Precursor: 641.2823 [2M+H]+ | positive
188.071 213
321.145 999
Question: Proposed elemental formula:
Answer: C16H20N2O5
Question: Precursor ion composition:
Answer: C32H41N4O10+
Question: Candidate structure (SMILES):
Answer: COCCN(CC(=O)O)C(=O)c1ccc2c(c1)CCN2C(C)=O
Question: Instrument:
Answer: Bruker timsTOF Pro 2
Question: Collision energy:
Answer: 20 eV
Question: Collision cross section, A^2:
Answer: 239.5
